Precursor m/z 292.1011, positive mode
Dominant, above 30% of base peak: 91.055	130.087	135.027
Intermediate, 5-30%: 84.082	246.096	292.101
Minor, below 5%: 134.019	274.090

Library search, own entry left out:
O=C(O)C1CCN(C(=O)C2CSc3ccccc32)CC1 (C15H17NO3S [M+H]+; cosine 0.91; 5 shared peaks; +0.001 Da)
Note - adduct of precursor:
[M+H]+
Elemental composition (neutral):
C15H17NO3S
Are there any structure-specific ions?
91.055 = benzyl/tropylium; 84.082 = tetrahydropyridinium (piperidine type)
Translate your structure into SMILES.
O=C(O)C1CCCCN1C(=O)C1CSc2ccccc21
Which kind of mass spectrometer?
Bruker timsTOF Pro 2
Which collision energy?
20/40/60 eV combined
